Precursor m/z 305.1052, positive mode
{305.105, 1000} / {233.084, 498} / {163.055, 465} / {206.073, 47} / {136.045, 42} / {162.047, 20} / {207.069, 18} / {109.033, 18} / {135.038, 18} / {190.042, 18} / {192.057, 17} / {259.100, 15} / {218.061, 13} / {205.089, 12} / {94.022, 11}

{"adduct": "[M+H]+", "formula": "C14H13FN4O3", "precursor_ion": "C14H14FN4O3+", "groups": "carboxylic acid; amide; benzene ring; aryl fluoride", "smiles": "c1(F)cc(C(=O)NC2CC(C(=O)O)C2)ccc1-n1cncn1", "name": "(1s,3s)-3-[3-fluoro-4-(1H-1,2,4-triazol-1-yl)benzamido]cyclobutane-1-carboxylic acid", "instrument": "Bruker timsTOF Pro 2", "collision_energy": "20/40/60 eV combined", "ccs": "180.4"}
